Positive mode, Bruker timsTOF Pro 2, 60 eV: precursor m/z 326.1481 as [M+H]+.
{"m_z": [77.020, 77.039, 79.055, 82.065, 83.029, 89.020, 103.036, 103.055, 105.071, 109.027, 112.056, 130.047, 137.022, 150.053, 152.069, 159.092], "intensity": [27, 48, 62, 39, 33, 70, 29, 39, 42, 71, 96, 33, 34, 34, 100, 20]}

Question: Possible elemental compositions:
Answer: C11H24FN5OS2 (+0.6 ppm), C13H19F4N3O2 (-1.6 ppm), C16H18F3N3O (+1.9 ppm), C13H25ClFN3OS (+5.3 ppm), C9H21FN7O3P (-5.9 ppm); 36 CHNOPSFCl formulas within 10 ppm
Question: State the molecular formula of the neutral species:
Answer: C16H18F3N3O
Question: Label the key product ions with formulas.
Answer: 152.069 C6H9F3N+; 150.053 C6H7F3N+; 109.027 C4H4F3+; 103.036 C5H5F2+; 89.020 C4H3F2+; 82.065 C5H8N+; 79.055 C6H7+; 77.039 C6H5+
Question: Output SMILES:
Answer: CCc1ccc(-c2noc(C3CN(C)CC3C(F)(F)F)n2)cc1
